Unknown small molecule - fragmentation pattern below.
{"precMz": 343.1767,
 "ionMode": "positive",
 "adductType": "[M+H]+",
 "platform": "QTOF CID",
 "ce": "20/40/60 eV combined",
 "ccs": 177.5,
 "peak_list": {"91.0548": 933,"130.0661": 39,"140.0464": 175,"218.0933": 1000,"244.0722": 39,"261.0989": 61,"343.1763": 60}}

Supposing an [M+H]+ ion, M works out to 343.1767 - 1.0073 = 342.1694 Da.
49 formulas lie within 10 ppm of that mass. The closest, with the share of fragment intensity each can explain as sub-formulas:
C18H22N4O3 +0.7 ppm, 100%
C16H24F2N4S +1.3 ppm, 100%
C11H22N10OS -1.3 ppm, 100%
C15H23FN4O4 -2.7 ppm, 100%
Result: C18H22N4O3 (+0.7 ppm, RDBE 10). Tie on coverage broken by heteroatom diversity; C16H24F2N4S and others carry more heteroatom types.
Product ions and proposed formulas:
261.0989 C12H13N4O3+, loss of C6H10
244.0722 C12H10N3O3+, loss of C6H13N
218.0933 C11H12N3O2+, loss of C7H11NO
130.0661 C9H8N+, loss of C9H15N3O3
91.0548 C7H7+, loss of C11H16N4O3; benzyl/tropylium
The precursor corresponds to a C18H22N4O3 species with structure Nc1c(C(=O)N(Cc2ccccc2)C2CCCCC2)[nH]c(=O)[nH]c1=O.
